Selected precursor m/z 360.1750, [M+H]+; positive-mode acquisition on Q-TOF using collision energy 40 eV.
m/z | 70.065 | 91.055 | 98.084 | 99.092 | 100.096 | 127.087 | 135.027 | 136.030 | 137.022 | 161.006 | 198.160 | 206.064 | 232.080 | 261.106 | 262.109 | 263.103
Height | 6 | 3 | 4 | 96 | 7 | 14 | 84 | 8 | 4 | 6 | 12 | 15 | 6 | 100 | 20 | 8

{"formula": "C19H25N3O2S", "smiles": "O=C(CN1CCN(C(=O)C2Cc3ccccc3S2)CC1)N1CCCC1", "name": "2-[4-(2,3-dihydro-1-benzothiophene-2-carbonyl)piperazin-1-yl]-1-(pyrrolidin-1-yl)ethan-1-one"}
